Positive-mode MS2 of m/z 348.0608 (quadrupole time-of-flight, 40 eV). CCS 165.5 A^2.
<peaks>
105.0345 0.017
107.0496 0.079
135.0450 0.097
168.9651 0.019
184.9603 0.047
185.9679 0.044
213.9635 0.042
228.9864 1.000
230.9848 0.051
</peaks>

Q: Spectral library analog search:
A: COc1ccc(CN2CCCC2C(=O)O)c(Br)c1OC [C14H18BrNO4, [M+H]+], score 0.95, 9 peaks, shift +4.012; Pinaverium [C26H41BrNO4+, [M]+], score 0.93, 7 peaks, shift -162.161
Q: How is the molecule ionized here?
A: [M+H]+
Q: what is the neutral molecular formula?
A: C14H19BrFNO3
Q: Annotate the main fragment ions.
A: 228.9864 C9H10BrO2+, 185.9679 C7H7BrO+, 107.0496 C7H7O+
Q: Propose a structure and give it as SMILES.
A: COc1ccc(CN2CC(F)CC2CO)c(Br)c1OC
